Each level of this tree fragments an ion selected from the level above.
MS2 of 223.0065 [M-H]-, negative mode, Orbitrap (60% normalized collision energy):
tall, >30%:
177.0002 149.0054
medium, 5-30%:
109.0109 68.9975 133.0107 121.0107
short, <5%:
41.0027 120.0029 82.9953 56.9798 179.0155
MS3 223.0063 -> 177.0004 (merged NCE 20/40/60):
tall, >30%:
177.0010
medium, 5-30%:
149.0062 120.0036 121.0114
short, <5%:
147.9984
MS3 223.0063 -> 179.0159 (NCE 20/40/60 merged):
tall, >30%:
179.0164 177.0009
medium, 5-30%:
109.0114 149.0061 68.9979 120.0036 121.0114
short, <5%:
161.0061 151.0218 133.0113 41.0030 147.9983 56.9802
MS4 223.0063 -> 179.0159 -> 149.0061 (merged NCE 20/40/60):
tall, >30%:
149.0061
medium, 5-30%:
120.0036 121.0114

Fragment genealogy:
C10H7O4S- -(CH2O2)-> C9H5O2S-
C10H7O4S- -(CO2)-> C9H7O2S- -(CH2O)-> C8H5OS-
{"formula": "C10H8O4S", "smiles": "O=C(O)C(O)c1ccc(O)c2ccsc12", "name": "2-Hydroxy-2-(4-hydroxybenzo[b]thiophen-7-yl)acetic acid"}
